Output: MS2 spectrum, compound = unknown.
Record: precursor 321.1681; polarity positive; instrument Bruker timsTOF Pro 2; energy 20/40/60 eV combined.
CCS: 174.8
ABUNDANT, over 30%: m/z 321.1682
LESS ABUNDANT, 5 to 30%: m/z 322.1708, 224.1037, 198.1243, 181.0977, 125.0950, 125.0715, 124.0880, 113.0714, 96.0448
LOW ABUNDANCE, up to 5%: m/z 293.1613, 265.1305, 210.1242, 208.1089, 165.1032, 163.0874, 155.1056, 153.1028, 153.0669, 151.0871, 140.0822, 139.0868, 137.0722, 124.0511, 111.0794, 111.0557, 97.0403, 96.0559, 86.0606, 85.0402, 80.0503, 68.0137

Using [M+H]+, the arithmetic 321.1681 - 1.0073 gives 320.1608 Da for M.
Mass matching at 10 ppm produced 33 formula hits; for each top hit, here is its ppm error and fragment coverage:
C11H21FN6O4 0.0 ppm, 89%
C12H25N4O4P -1.6 ppm, 79%
C14H20N6O3 +3.5 ppm, 89%
C12H22F2N6S +4.2 ppm, 79%
C9H21ClN10O +6.2 ppm, 87%
Candidate C14H20N6O3 preferred (+3.5 ppm, RDBE 8); candidates such as C11H21FN6O4 achieve the same coverage only with more heteroatom kinds.
Assigned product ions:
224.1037 C10H14N3O3+, loss of C4H7N3
198.1243 C9H16N3O2+, loss of C5H5N3O
181.0977 C9H13N2O2+, loss of C5H8N4O
125.0715 C6H9N2O+, loss of C8H12N4O2
124.0880 C6H10N3+, loss of C8H11N3O3
113.0714 C5H9N2O+, loss of C9H12N4O2
96.0448 C5H6NO+, loss of C9H15N5O2
Bond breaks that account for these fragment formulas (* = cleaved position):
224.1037 *C(=O)NC1COCC1Oc1cnn(CC)c1
198.1243 *NC1COCC1Oc1cnn(CC)c1
181.0977 *C1COCC1Oc1cnn(CC)c1
125.0715 *C(*)Oc1cnn(CC)c1
Output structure C1(NC(=O)c2cnnn2CC)COCC1Oc1cnn(CC)c1, formula C14H20N6O3.
